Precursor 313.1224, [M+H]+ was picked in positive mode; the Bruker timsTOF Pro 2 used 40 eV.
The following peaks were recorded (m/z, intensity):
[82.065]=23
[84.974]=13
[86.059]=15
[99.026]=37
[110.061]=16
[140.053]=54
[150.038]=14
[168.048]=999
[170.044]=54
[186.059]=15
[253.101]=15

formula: C14H20N2O4S
name: 2-{4-[2-(2-methylpropyl)-1,3-thiazole-4-carbonyl]morpholin-2-yl}acetic acid
smiles: CC(C)Cc1nc(C(=O)N2CCOC(CC(=O)O)C2)cs1
